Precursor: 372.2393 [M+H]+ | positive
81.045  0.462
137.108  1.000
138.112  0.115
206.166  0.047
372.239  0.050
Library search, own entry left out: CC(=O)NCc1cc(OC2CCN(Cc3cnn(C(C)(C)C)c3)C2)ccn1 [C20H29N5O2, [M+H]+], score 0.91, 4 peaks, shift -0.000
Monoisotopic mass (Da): 371.2321
Possible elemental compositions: C20H29N5O2 (-0.3 ppm), C17H33ClF3N3 (+1.4 ppm), C19H33NO6 (+3.3 ppm), C16H35ClFN3O3 (-8.3 ppm); 29 CHNOPSFCl formulas within 10 ppm
Elemental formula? C20H29N5O2
Identify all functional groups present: amide, tertiary amine, pyridine, pyrrolidine, pyrazole
What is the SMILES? CC(=O)NCc1cc(OC2CCN(Cc3cnn(CC(C)C)c3)C2)ccn1
Instrument: Bruker timsTOF Pro 2
Which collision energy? 20/40/60 eV combined
CCS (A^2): 200.8
